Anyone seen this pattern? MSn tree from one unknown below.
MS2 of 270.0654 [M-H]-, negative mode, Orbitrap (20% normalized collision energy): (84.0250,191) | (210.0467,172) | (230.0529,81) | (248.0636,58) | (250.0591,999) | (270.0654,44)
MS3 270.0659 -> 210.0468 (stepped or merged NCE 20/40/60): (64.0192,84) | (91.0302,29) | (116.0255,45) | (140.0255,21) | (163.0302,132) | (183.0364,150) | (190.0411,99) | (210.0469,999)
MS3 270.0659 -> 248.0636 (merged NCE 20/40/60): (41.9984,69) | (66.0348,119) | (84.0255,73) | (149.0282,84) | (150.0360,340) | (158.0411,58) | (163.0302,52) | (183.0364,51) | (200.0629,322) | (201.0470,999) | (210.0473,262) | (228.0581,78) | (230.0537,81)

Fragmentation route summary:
C12H8F4N3- -(F3H3)-> C12H5FN3-
1. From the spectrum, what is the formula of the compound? C12H9F4N3
2. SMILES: Fc1ccc2ncnc(NC3CC3C(F)(F)F)c2c1
